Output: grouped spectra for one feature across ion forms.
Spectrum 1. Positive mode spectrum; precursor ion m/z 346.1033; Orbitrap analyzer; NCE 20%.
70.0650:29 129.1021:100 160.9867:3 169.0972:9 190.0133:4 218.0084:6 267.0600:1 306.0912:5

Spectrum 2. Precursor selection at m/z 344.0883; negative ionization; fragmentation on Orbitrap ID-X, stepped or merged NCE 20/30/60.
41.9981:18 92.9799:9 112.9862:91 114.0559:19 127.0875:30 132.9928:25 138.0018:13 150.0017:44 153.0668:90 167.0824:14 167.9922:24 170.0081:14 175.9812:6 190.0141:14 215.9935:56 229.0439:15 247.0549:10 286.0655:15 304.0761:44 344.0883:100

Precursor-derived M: 345.0960 from 346.1033 as [M+H]+, 345.0956 from 344.0883 as [M-H]-.
Q: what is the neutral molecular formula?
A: C14H17F2N3O3S
Q: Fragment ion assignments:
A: from the [M+H]+ precursor, 306.0912 C14H16N3O3S+, 218.0084 C8H6F2NO2S+, 169.0972 C8H13N2O2+, 129.1021 C6H13N2O+, 70.0650 C4H8N+
Q: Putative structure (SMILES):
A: CNC(=O)C1CCCN1C(=O)CNC(=O)c1ccsc1C(F)F
